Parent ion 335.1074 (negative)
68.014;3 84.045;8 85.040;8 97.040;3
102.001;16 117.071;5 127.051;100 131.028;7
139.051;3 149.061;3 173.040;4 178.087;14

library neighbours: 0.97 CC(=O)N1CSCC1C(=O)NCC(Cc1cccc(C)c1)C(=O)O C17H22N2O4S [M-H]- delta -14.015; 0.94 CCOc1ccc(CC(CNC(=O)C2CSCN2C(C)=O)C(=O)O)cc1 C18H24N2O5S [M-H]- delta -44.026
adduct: [M-H]-
neutral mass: 336.1144
formula: C16H20N2O4S
fragments: 178.087 C10H12NO2-; 127.051 C5H7N2O2-; 102.001 C3H4NOS-; 85.040 C3H5N2O-; 84.045 C4H6NO-
smiles: c1(CC(CNC(=O)C2CSCN2C(C)=O)C(=O)O)ccccc1
name: 3-[(3-acetyl-1,3-thiazolidin-4-yl)formamido]-2-benzylpropanoic acid
instrument: Bruker timsTOF Pro 2
collision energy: 40 eV
ccs: 192.7
